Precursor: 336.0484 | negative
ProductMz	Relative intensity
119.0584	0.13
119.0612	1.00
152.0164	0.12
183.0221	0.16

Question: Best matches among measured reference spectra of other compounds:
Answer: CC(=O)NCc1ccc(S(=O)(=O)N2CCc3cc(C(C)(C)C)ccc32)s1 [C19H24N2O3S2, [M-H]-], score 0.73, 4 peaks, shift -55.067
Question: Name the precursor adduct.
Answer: [M-H]-
Question: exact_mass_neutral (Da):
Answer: 337.0555
Question: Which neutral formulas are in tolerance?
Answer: C14H15N3O3S2 (+0.6 ppm), C14H13ClFN5S (-2.2 ppm), C17H6F3N5 (-5.5 ppm), C12H14F3N3OS2 (+7.8 ppm), C9H19Cl2FN3O3P (+9.4 ppm); 96 CHNOPSFCl formulas within 10 ppm
Question: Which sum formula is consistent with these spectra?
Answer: C14H15N3O3S2
Question: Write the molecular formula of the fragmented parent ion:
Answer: C14H14N3O3S2-
Question: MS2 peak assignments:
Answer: 183.0221 C7H7N2O2S-; 152.0164 C7H6NOS-; 119.0612 C7H7N2-
Question: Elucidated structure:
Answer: CC(=O)NCc1ccc(S(=O)(=O)N2CCc3cnccc32)s1
Question: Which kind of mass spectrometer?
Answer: Bruker timsTOF Pro 2
Question: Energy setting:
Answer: 20 eV
Question: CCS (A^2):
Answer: 172.2
